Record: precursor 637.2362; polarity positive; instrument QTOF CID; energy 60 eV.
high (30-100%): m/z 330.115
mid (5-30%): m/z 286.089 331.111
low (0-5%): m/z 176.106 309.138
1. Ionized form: [2M+Na]+
2. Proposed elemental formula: C16H21NO3S
3. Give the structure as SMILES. O=C(C1CCS(=O)(=O)C1)N1CCC(c2ccccc2)CC1
